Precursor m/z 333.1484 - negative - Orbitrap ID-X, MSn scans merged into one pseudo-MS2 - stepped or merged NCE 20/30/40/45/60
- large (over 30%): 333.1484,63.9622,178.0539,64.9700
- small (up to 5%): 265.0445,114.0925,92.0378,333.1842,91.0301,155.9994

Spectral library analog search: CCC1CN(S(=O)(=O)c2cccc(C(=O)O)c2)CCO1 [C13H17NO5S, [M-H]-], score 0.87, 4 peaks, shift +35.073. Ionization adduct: [M-H]-. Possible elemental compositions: C14H26N2O5S (-1.7 ppm), C15H27FN2OS2 (+2.4 ppm), C16H27ClO5 (+2.9 ppm), C20H24F2S (-3.0 ppm); 24 CHNOPSFCl formulas within 5 ppm. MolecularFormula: C14H26N2O5S. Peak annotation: 178.0539 C6H12NO3S-; 64.9700 HO2S-; 63.9622 O2S-. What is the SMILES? CC1(C)CCN(S(=O)(=O)N2CCOC(C)(C)C2)C(C(=O)O)C1.
